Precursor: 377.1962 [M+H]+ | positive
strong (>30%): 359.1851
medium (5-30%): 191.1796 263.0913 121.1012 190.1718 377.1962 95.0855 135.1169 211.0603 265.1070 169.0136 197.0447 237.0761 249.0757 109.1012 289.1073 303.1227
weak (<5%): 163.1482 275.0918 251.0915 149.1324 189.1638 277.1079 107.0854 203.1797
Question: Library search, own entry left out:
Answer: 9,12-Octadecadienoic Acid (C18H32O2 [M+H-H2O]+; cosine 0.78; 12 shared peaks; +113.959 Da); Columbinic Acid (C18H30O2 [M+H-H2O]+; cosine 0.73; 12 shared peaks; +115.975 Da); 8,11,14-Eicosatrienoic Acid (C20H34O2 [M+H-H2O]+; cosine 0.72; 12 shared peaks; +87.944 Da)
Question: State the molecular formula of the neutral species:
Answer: C21H28O6
Question: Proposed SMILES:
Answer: c12oc(C(=O)O)cc(=O)c1CC1C(C)(CCC3C(C)(C)C(O)CCC13C)O2
Question: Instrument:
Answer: Orbitrap ID-X
Question: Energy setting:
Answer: NCE 20
